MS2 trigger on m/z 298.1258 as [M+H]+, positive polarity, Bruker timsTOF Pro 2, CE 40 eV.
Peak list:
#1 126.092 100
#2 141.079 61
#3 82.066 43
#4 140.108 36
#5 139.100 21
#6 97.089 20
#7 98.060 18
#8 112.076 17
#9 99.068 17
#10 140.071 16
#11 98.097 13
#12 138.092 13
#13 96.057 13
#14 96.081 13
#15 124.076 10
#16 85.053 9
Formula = C15H17F2NO3
Smiles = O=C(COc1ccc(F)cc1F)N1CCC2(CCOC2)C1
